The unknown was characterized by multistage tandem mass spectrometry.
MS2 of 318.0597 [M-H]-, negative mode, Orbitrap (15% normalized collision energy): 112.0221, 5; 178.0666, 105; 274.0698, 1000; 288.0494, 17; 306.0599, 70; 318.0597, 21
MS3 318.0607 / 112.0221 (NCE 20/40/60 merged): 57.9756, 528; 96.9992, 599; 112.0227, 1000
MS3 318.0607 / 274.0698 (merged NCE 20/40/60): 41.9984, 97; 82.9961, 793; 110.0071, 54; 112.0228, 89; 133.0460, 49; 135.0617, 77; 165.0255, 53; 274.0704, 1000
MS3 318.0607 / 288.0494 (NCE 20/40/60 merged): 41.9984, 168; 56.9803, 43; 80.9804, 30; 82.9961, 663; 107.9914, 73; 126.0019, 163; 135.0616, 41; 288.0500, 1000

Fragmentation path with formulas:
C16H13FNO3S-, minus C11H7FO3 gives C5H6NS-
C16H13FNO3S-, minus CO2 gives C15H13FNOS-
C16H13FNO3S-, minus CH2O gives C15H11FNO2S-
{"formula": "C16H14FNO3S", "smiles": "O=C(O)c1ccc(CNC(=O)C2CC2c2ccc(F)cc2)s1"}
